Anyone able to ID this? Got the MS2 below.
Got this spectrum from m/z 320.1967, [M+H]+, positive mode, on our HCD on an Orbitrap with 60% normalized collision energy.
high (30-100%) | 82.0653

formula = C17H25N3O3
smiles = COC(C)C(=O)Nc1cccc(NC(=O)CCC2CCNC2)c1
